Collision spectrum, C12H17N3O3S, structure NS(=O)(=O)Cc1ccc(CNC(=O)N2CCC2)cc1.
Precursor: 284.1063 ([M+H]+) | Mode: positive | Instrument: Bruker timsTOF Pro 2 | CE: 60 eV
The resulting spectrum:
mid [5-30%]: 77.039 [C6H5+] / 91.055 [C7H7+] | high [above 30% of base peak]: 78.047 [C6H6+] / 103.055 [C8H7+] / 104.063 [C8H8+]
